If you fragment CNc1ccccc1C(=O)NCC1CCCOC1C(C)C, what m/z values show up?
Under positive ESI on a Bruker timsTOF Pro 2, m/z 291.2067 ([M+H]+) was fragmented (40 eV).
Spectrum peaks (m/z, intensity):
77.039 [0.051] C6H5+
79.054 [0.035] C6H7+
91.055 [0.113] C7H7+
106.066 [0.199] C7H8N+
116.050 [0.203] C8H6N+
132.045 [0.022] C8H6NO+
134.060 [1.000] C8H8NO+
Ion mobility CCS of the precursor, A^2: 172.9
